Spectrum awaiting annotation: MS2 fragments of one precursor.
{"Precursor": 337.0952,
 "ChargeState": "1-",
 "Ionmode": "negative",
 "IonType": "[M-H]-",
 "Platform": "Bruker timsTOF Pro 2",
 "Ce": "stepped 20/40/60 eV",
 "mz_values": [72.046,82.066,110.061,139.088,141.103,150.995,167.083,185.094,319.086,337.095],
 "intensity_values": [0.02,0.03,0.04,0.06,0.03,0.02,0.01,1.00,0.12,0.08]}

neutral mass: 338.1033
precursor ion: C16H18ClN2O4-
neutral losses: H2O (water) to 319.086
formula: C16H19ClN2O4
rdbe: 8
smiles: CNC(=O)C1CCC(C(=O)O)N(C(=O)Cc2cccc(Cl)c2)C1
